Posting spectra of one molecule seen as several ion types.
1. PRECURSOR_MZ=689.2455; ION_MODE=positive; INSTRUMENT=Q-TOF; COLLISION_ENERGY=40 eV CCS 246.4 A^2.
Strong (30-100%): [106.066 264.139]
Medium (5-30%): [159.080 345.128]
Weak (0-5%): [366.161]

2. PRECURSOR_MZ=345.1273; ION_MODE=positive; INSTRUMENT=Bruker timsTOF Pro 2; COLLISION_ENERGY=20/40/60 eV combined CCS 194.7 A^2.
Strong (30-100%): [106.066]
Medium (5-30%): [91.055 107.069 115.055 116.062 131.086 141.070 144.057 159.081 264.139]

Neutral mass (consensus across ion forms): 344.1191 from 689.2455 as [2M+H]+, 344.1200 from 345.1273 as [M+H]+
Which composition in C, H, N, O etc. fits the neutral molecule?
C18H20N2O3S
Major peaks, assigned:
from the [2M+H]+ precursor, 264.139 C18H18NO+, 159.080 C11H11O+, 106.066 C7H8N+
Candidate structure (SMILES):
Cc1cccc(C2CC2C(=O)Nc2ccc(CS(N)(=O)=O)cc2)c1
Annotated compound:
2-(3-methylphenyl)-N-[4-(sulfamoylmethyl)phenyl]cyclopropane-1-carboxamide
